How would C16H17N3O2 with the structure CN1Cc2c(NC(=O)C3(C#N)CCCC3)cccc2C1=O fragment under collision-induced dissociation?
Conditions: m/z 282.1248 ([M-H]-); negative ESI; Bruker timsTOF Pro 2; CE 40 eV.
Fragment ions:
66.0355	31	C4H4N-
92.0514	95	C6H6N-
94.0669	100	C6H8N-
130.0309	2	C8H4NO-
172.0287	54	C9H4N2O2-
187.0516	32	C10H7N2O2-
CCS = 170.4
